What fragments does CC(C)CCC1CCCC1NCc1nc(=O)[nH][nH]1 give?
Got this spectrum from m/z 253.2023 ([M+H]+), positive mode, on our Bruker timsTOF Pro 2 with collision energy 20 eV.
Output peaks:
30-100%: 115.062 253.203 | 5-30%: 83.087 97.102 98.035
Ion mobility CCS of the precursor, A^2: 166.3
